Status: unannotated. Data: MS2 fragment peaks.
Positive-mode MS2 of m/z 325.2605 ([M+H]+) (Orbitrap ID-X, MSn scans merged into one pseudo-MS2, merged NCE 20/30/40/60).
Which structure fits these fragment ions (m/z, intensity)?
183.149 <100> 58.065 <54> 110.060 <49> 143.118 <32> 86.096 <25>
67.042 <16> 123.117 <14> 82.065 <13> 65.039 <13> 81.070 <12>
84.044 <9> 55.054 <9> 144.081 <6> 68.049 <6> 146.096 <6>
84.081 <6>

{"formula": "C17H32N4O2", "smiles": "CC1(C)CC(NC(=O)NCC(=O)N2CCCCC2)CC(C)(C)N1"}
